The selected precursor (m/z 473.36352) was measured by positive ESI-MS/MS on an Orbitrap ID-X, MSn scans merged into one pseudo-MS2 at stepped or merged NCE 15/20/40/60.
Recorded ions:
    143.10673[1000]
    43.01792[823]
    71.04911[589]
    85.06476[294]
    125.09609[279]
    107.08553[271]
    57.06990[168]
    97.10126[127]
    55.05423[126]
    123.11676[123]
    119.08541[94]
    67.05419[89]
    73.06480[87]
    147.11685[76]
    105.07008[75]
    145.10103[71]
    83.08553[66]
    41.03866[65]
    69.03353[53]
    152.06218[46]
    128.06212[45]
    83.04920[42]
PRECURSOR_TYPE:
[M+H-H2O]+
So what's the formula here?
C30H50O5
Identify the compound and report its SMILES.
CC(C)(O)C1CCC(C)(C2C(O)CC3(C)C4CC(O)C5C(C)(C)C(O)CCC56CC46CCC23C)O1
Which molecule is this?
Cycloastragenol
